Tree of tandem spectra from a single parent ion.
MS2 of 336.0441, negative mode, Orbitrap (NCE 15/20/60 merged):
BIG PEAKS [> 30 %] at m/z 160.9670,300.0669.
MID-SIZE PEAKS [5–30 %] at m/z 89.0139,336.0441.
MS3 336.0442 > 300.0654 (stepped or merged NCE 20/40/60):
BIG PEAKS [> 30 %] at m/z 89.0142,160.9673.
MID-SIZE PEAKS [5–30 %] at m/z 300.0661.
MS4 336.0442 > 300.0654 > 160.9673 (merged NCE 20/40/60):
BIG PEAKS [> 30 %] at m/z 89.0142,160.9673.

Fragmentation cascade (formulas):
C13H17Cl3N3O- -(ClH)-> C13H16Cl2N3O- -(C8H13NO)-> C5H3Cl2N2-
{"adduct": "[M+Cl]-", "formula": "C13H17Cl2N3O", "smiles": "O=C(Nc1cc(Cl)nc(Cl)c1)NC1CCCCCC1"}
